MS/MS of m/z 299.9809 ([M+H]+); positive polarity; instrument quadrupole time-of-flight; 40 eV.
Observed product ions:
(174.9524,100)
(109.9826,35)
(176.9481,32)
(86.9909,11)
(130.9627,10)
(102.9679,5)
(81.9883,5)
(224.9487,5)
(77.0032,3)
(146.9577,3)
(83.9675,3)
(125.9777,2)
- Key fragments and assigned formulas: 224.9487 C6H3F2O3S2+; 174.9524 C5H3O3S2+; 109.9826 C5H2OS+
- Molecular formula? C8H7F2NO5S2
- Give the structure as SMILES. O=C(O)CNC(=O)c1sccc1S(=O)(=O)C(F)F
- Name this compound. 2-[(3-difluoromethanesulfonylthiophen-2-yl)formamido]acetic acid
